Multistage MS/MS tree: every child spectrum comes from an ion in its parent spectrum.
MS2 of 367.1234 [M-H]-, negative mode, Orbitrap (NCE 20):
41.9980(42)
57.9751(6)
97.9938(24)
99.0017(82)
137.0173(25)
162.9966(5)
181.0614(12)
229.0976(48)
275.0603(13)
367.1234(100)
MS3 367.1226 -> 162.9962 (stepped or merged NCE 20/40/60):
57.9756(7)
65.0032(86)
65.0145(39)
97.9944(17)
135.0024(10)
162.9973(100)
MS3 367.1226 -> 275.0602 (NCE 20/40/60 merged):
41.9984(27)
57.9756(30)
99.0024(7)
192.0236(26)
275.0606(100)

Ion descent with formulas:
C19H19N4O2S- -(C12H16N2O)-> C7H3N2OS-
C19H19N4O2S- -(C7H8)-> C12H11N4O2S-
formula: C19H20N4O2S
smiles: O=C1NCCCN(C(=O)Cc2csc3nccn23)C1Cc1ccccc1
